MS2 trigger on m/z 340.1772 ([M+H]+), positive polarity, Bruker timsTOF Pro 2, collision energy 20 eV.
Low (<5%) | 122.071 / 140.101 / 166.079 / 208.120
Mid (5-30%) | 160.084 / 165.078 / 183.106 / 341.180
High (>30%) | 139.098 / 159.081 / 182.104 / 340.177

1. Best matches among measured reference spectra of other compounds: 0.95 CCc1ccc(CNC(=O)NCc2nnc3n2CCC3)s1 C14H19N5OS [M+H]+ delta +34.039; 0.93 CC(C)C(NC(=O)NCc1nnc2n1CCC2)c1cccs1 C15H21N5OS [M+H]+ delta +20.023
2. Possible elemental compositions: C18H21N5O2 (+1.2 ppm), C13H24F3N5S (-1.6 ppm), C15H25ClF3N3 (+3.0 ppm), C14H29NO6S (-4.8 ppm); 33 CHNOPSFCl formulas within 10 ppm
3. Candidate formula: C18H21N5O2
4. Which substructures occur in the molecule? urea; benzene ring; furan
5. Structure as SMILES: Cc1c(C(C)NC(=O)NCc2nnc3n2CCC3)oc2ccccc12
